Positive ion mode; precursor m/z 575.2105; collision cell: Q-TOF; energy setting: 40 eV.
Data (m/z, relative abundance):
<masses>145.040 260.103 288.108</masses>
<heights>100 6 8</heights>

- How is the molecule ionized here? [2M+H]+
- Neutral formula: C13H13N5O3
- Annotate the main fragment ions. 288.108 C13H14N5O3+
- Candidate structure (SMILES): O=C(O)C1CCN(C(=O)c2ccc(-n3cnnn3)cc2)C1
- Give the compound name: 1-[4-(1H-1,2,3,4-tetrazol-1-yl)benzoyl]pyrrolidine-3-carboxylic acid
